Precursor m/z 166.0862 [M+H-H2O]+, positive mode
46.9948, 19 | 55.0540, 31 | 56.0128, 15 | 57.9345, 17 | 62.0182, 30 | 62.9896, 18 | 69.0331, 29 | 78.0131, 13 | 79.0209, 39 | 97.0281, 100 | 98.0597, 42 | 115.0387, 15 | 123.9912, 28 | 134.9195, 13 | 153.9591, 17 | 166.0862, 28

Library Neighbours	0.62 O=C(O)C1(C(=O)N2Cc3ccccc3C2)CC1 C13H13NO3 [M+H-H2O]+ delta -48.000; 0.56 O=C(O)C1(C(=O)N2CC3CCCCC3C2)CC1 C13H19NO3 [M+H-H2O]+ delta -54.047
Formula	C9H13NO3
Fragments	98.0597 C5H8NO+; 97.0281 C5H5O2+; 55.0540 C4H7+
Groups	carboxylic acid; amide; pyrrolidine
Name	1-(pyrrolidine-1-carbonyl)cyclopropane-1-carboxylic acid
Smiles	O=C(O)C1(C(=O)N2CCCC2)CC1
Instrument	Orbitrap ID-X
Collision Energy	NCE 20/30/60 merged
